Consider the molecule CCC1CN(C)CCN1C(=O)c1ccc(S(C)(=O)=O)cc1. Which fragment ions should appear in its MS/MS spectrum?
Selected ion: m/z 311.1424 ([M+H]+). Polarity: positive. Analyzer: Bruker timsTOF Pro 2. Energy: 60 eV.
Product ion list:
(121.0287,100%)
(93.0341,71%) C6H5O+
(104.0262,31%) C7H4O+
(92.0263,27%) C6H4O+
(65.0391,21%) C5H5+
(76.0309,19%) C6H4+
(183.0136,12%)
(120.0211,10%)
(147.0688,10%) C9H9NO+
(183.0107,9%) C8H7O3S+
(91.0542,8%)
(78.0479,7%) C6H6+
(109.0110,5%) C6H5S+
(77.0383,5%) C6H5+
(81.0344,4%) C5H5O+
Collision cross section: 203.4
